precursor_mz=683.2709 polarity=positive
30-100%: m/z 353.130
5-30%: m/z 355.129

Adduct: [2M+Na]+
Formula: C18H22N2O2S
Instrument: Bruker timsTOF Pro 2
Collision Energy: stepped 20/40/60 eV
Ccs: 244.9
